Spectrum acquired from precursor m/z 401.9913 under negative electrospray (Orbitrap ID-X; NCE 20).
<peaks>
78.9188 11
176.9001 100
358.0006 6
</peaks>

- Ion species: [M-H]-
- Determine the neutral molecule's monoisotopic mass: 402.9990
- Deduce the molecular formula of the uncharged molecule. C17H14BrN3O2S
- Which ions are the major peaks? 358.0006 C16H13BrN3S-; 176.9001 C2BrN3S-; 78.9188 Br-
- Translate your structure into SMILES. O=C(O)CSc1nnc(Br)n1-c1ccc(C2CC2)c2ccccc12
- Compound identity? Lesinurad
